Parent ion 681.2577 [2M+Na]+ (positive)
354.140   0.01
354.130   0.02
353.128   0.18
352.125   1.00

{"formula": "C15H18F3N3O2", "instrument": "Bruker timsTOF Pro 2", "collision_energy": "40 eV", "ccs": "236.7"}
